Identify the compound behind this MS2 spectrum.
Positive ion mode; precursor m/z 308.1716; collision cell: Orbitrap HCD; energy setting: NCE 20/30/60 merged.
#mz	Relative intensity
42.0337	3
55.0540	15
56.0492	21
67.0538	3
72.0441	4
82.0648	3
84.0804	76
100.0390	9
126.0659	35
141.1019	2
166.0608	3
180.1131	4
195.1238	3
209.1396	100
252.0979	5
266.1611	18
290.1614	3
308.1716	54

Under [M+H]+, neutral M equals 308.1716 - 1.0073 = 307.1643 Da.
7 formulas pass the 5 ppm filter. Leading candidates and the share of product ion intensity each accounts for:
C12H23F2N5S +0.3 ppm, 45%
C14H21N5O3 -0.4 ppm, 98%
C14H29NO2S2 +1.1 ppm, 84%
C9H22ClN9O +2.4 ppm, 93%
C11H22FN5O4 -4.1 ppm, 63%
For C14H21N5O3, m/z 100.0390 corresponds to C4H6NO2+; C9H22ClN9O offers no such fragment.
Fragment-based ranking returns C14H21N5O3; error = -0.4 ppm, RDBE = 7.
Proposed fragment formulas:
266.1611 C12H20N5O2+, loss of ketene (C2H2O)
209.1396 C10H17N4O+, loss of C4H5NO2
180.1131 C9H14N3O+, loss of C5H8N2O2
126.0659 C5H8N3O+, loss of C9H14N2O2
100.0390 C4H6NO2+, loss of C10H16N4O
84.0804 C5H10N+, loss of C9H12N4O3; tetrahydropyridinium (piperidine type)
72.0441 C3H6NO+, loss of C11H16N4O2
56.0492 C3H6N+, loss of C11H16N4O3
55.0540 C4H7+, loss of C10H15N5O3
Bond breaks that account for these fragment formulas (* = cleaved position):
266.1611 *NCC(=O)N1CCC(Nc2nccnc2OC)CC1
209.1396 *N1CCC(Nc2nccnc2OC)CC1
126.0659 *Nc1nccnc1OC
100.0390 *C(=O)CNC(C)=O
The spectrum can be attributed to N-(2-{4-[(3-METHOXYPYRAZIN-2-YL)AMINO]PIPERIDIN-1-YL}-2-OXOETHYL)ACETAMIDE, C14H21N5O3, C(=O)(CNC(C)=O)N1CCC(Nc2nccnc2OC)CC1.
